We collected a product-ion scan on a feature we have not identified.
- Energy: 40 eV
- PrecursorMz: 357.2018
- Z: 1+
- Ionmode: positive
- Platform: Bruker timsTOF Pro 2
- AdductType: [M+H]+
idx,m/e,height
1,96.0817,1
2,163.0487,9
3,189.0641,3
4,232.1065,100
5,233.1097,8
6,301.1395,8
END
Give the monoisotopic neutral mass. 356.1936. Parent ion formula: C16H24F3N6+. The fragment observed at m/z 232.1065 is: C10H13F3N3+. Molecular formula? C16H23F3N6. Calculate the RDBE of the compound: 7. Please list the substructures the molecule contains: tertiary amine, piperidine, imidazole, trifluoromethyl. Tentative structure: CC(C)(C)n1ncnc1CN1CCCC(c2ncc(C(F)(F)F)[nH]2)C1.
